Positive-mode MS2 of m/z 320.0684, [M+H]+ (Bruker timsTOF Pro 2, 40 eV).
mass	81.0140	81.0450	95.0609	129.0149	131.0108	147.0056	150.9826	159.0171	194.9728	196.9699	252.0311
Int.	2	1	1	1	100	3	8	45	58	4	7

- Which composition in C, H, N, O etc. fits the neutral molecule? C12H12F3N3O2S
- Structure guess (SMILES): CN(CCn1cccn1)S(=O)(=O)c1cc(F)c(F)c(F)c1
